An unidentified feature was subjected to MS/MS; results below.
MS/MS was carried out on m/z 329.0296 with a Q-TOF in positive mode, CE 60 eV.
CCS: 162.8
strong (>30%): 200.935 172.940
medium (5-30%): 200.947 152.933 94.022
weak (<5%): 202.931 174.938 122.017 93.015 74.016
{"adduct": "[M+H]+", "formula": "C13H14BrFN2O2", "smiles": "CC1CN(C(=O)c2ccc(Br)cc2F)CC1C(N)=O"}
